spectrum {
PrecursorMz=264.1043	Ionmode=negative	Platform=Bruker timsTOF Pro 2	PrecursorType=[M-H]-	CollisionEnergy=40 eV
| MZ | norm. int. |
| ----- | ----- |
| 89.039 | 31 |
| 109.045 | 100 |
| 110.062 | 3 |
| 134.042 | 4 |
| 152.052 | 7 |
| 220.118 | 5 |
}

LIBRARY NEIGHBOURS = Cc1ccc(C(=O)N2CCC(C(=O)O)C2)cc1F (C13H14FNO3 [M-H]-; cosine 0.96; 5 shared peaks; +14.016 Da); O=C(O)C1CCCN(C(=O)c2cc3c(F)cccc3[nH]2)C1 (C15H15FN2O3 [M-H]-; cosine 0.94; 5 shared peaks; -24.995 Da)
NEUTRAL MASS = 265.1114
FORMULA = C14H16FNO3
SMILES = Cc1ccc(C(=O)N2CCC(C)(C(=O)O)C2)cc1F
